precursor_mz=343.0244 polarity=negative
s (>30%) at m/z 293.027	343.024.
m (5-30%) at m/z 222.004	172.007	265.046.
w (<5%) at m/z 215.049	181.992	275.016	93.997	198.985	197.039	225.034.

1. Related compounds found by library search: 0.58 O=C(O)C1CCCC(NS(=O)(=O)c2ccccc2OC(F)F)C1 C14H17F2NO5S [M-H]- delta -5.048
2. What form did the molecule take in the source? [M-H]-
3. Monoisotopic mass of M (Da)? 344.0312
4. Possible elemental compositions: C10H14F2N2O5S2 (+1.3 ppm), C14H14Cl2N2O4 (-4.0 ppm), C18H7F3O4 (+5.9 ppm); 137 CHNOPSFCl formulas within 10 ppm
5. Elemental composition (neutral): C10H14F2N2O5S2
6. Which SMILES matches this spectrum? CS(=O)(=O)NCCNS(=O)(=O)c1ccccc1OC(F)F
7. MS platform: Bruker timsTOF Pro 2
8. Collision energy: 20 eV
9. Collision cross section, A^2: 164.9
